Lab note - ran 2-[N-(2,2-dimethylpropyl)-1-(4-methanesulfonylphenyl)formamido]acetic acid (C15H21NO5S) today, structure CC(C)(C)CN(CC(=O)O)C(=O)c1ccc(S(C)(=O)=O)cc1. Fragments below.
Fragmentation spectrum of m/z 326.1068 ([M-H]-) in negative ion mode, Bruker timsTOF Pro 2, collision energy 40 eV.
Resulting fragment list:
above 30% of base peak: 155.017 [C7H7O2S-] | 5-30%: 139.994 [C6H4O2S-]	78.987 [CH3O2S-] | below 5%: 148.041 [C8H6NO2-]	63.964 [O2S-]
CCS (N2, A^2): 180.1
